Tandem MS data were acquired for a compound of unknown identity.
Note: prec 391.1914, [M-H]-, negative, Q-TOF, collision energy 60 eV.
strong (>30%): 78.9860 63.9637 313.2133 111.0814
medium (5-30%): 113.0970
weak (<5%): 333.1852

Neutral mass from [M-H]-: 391.1914 + 1.0073 = 392.1987 Da.
Searched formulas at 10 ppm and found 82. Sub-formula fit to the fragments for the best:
C17H32N2O6S +1.5 ppm, 100%
C18H28N6O2S -2.0 ppm, 100%
C20H31F3O2S -2.6 ppm, 100%
The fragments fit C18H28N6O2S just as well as C17H32N2O6S, but the true formula is C17H32N2O6S (+1.5 ppm, RDBE 3).
Product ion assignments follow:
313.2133 C16H29N2O4-, loss of CH2O2S
113.0970 C7H13O-, loss of C10H18N2O5S
111.0814 C7H11O-, loss of C10H20N2O5S
78.9860 CH3O2S-, loss of C16H28N2O4
63.9637 O2S-, loss of C17H31N2O4
Formula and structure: C17H32N2O6S; CC1CCCCC1OCCN1CCOC(CN(CC(=O)O)S(C)(=O)=O)C1
